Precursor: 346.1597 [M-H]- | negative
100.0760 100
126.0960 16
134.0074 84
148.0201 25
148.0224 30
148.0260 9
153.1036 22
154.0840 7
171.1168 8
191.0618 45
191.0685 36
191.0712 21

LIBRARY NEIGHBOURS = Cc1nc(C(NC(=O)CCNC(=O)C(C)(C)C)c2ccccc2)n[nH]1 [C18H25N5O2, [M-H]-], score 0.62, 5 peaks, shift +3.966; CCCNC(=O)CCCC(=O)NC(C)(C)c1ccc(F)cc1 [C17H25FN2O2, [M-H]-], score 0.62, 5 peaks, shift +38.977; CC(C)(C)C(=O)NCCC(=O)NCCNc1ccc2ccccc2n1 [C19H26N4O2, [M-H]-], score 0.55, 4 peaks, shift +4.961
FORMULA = C18H25N3O2S
FRAGMENTS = 148.0224 C8H6NS-, 134.0074 C7H4NS-, 100.0760 C5H10NO-
SMILES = CC(NC(=O)C(C)(C)C)C(=O)NCCCc1nc2ccccc2s1
INSTRUMENT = Bruker timsTOF Pro 2
COLLISION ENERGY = 60 eV
CCS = 192.3
